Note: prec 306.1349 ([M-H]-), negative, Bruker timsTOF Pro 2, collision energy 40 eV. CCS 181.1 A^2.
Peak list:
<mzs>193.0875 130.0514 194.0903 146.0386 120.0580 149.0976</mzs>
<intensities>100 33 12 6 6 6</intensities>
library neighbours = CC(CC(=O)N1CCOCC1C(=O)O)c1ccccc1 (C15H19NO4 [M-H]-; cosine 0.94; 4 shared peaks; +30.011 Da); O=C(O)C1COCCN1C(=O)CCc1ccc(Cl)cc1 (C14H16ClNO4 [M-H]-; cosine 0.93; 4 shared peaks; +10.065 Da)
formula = C16H21NO5
fragments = 149.0976 C10H13O-, 146.0386 C9H6O2-, 130.0514 C5H8NO3-, 120.0580 C8H8O-
rdbe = 7
smiles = N1(C(=O)CCc2ccc(OCC)cc2)CCOCC1C(=O)O
name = 4-[3-(4-ethoxyphenyl)propanoyl]morpholine-3-carboxylic acid
